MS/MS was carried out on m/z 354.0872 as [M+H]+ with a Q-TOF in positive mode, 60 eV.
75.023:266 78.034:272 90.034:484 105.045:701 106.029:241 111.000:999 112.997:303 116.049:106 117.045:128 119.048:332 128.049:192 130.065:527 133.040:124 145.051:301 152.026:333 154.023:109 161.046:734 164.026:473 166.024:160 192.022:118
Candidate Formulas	C16H12ClN7O (+2.1 ppm), C13H15F4N3O2S (-6.2 ppm), C11H20ClF3NO4P (+8.1 ppm); 109 CHNOPSFCl formulas within 10 ppm
Formula	C16H12ClN7O
Smiles	Cc1c(C(=O)Nc2ccc3[nH]nnc3c2)nnn1-c1ccccc1Cl
Name	N-(1H-1,2,3-benzotriazol-5-yl)-1-(2-chlorophenyl)-5-methyl-1H-1,2,3-triazole-4-carboxamide
